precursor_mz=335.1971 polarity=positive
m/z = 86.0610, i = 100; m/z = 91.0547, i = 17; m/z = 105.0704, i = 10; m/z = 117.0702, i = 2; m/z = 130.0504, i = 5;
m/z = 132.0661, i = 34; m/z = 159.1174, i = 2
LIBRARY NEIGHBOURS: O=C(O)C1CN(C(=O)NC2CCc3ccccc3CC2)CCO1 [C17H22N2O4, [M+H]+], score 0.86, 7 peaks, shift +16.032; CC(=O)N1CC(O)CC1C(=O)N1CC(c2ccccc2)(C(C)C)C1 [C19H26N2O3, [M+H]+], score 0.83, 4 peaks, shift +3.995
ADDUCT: [M+H]+
NEUTRAL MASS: 334.1893
CANDIDATE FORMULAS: C18H26N2O4 (+1.7 ppm), C11H23FN8O3 (+6.3 ppm), C16H25F3N2O2 (+9.0 ppm), C13H24F2N6O2 (-9.1 ppm); 28 CHNOPSFCl formulas within 10 ppm
FORMULA: C18H26N2O4
FRAGMENTS: 132.0661 C5H10NO3+; 91.0547 C7H7+; 86.0610 C4H8NO+
GROUPS: carboxylic acid; urea; benzene ring; morpholine
SMILES: CC(C)C(CNC(=O)N1CCOC(C(=O)O)C1)Cc1ccccc1
INSTRUMENT: Bruker timsTOF Pro 2
COLLISION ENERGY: 40 eV
CCS: 177.1
